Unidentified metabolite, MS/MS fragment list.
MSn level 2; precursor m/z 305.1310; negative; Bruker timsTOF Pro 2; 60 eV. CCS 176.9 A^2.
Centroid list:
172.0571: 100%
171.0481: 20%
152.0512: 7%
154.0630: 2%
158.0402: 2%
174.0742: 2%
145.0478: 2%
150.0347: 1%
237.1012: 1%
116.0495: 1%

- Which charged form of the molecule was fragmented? [M-H]-
- What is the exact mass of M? 306.1380
- What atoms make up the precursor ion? C16H18FN2O3-
- Note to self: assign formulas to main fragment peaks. 172.0571 C11H7FN-
- Chemical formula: C16H19FN2O3
- Note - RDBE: 8
- Any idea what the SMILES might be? Cn1c(C(=O)NC(C)(CO)CO)ccc1-c1ccc(F)cc1
